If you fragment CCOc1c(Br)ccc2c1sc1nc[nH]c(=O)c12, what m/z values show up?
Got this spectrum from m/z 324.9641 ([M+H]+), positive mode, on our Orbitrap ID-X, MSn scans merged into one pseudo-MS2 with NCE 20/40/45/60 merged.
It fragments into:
# Tall, over 30%
324.9639 296.9328 218.0144
# Medium, 5 to 30%
269.9218 135.0136 295.9249 163.0084 213.9321
